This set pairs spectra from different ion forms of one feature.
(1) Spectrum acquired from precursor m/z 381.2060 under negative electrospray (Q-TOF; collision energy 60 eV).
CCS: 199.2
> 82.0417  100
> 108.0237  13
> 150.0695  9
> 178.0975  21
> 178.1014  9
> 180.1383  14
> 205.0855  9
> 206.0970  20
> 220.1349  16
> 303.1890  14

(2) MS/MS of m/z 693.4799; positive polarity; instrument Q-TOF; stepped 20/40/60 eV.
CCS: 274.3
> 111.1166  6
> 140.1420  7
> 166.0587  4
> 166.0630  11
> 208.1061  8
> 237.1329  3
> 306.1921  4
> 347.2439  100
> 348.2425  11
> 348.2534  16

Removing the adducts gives 346.2366 from 381.2060 as [M+Cl]-; 346.2363 from 693.4799 as [2M+H]+.
FORMULA	C19H30N4O2
FRAGMENTS	from the [2M+H]+ precursor, 347.2439 C19H31N4O2+; 208.1061 C10H14N3O2+; 166.0630 C7H8N3O2+; 140.1420 C9H18N+; 111.1166 C8H15+
SMILES	CC1CCCC(N2CC(C(=O)Nc3ccnn3C(C)C)CC2=O)C1C
